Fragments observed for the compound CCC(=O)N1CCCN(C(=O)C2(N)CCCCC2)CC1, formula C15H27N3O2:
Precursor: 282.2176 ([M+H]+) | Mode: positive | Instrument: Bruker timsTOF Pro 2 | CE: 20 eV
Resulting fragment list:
98.0968 100
109.0652 2
157.1340 15
265.1917 10
282.2179 37
Ion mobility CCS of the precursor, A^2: 162.1
